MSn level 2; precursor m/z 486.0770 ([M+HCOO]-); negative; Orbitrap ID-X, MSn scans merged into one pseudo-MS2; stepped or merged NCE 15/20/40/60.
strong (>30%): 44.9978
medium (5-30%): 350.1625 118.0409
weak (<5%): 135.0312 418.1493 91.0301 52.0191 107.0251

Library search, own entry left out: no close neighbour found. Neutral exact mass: 441.0800. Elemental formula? C20H20BrN5O2. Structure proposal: O=C(c1noc2c1CCCC2)N1CCn2c(Cc3cccc(Br)c3)nnc2C1.
